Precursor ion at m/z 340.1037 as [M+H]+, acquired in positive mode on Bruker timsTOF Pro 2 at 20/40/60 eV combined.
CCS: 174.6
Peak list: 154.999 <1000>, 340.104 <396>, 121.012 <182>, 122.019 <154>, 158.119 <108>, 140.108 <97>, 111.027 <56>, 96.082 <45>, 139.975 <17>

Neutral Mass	339.0963
Precursor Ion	C16H22NO3S2+
Fragments	158.119 C8H16NO2+; 154.999 C7H7S2+; 140.108 C8H14NO+; 122.019 C7H6S+; 121.012 C7H5S+; 111.027 C6H7S+; 96.082 C6H10N+
Formula	C16H21NO3S2
Rdbe	7
Groups	carboxylic acid; amide; thioether; piperidine; thiophene
Smiles	O=C(O)CCC1CCCN(C(=O)C2SCCc3sccc32)C1
